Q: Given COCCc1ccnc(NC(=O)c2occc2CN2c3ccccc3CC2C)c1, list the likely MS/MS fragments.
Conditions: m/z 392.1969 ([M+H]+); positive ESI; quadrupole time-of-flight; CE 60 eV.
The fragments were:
peak 147.0557 1000 = C8H7N2O+, peak 199.0873 673 = C12H11N2O+, peak 227.0822 574 = C13H11N2O2+, peak 104.0500 445 = C7H6N+, peak 185.0715 375 = C11H9N2O+, peak 81.0341 321 = C5H5O+, peak 214.0744 317 = C12H10N2O2+, peak 118.0656 317 = C8H8N+, peak 179.0816 275 = C9H11N2O2+, peak 186.0787 266 = C11H10N2O+, peak 171.0918 265 = C11H11N2+, peak 184.0647 196 = C11H8N2O+
